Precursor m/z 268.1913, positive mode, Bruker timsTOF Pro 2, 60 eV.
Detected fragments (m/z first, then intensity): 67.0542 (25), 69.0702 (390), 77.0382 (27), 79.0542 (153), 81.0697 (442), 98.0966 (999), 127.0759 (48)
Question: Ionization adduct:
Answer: [M+H]+
Question: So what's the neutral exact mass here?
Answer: 267.1834
Question: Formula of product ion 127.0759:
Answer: C7H11O2+
Question: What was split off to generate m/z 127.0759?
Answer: C8H15NO
Question: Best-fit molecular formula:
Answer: C15H25NO3
Question: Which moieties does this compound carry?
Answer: ester; amide
Question: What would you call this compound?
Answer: ethyl 1-cyclopentaneamidocyclohexane-1-carboxylate
Question: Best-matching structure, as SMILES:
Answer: C1CCC(C(=O)NC2(C(=O)OCC)CCCCC2)C1
